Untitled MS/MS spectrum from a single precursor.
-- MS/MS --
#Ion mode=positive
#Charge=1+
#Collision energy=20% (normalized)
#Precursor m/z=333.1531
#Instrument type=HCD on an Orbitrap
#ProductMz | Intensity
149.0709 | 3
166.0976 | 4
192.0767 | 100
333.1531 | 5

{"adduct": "[M+H]+", "formula": "C14H19F3N4O2", "smiles": "CC(C)C(NC(=O)N1CCc2c(ncn(C)c2=O)C1)C(F)(F)F"}
